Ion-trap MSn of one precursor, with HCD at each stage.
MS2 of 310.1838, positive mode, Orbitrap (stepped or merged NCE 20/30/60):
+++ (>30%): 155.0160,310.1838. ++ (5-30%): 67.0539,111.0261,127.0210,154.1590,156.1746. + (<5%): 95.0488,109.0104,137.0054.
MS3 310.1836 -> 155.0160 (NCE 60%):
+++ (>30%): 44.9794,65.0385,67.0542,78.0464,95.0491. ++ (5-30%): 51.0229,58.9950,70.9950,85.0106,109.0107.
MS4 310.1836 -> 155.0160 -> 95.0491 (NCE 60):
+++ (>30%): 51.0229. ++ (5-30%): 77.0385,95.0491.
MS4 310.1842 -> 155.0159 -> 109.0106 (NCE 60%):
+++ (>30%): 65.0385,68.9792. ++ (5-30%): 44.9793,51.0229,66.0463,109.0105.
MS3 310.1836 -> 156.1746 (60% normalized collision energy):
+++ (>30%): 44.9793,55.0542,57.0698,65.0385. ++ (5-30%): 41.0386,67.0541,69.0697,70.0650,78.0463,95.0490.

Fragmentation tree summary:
C17H28NO2S+ -(C10H21N)-> C7H7O2S+ -(COS)-> C6H7O+
C17H28NO2S+ -(C10H21N)-> C7H7O2S+ -(CH2O2)-> C6H5S+
C17H28NO2S+ -(C7H6O2S)-> C10H22N+
Adduct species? [M+H]+. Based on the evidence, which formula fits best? C17H27NO2S. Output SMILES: Cc1sc(C(=O)O)cc1CN1CCCC(C(C)(C)C)CC1.
